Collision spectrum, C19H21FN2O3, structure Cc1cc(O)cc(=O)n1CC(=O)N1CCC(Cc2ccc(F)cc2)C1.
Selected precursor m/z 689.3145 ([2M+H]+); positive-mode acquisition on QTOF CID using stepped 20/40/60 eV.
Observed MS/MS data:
30-100%: 345.161 / 166.050 | 5-30%: 180.118 / 138.054
